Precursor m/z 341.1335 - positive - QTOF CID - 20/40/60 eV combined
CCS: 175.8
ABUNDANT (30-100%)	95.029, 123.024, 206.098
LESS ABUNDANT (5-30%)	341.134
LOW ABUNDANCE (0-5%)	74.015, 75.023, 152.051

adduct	[M+H]+
formula	C16H21FN2O3S
smiles	O=C(c1ccc(F)cc1)N1CCC(N2CCS(=O)(=O)CC2)CC1
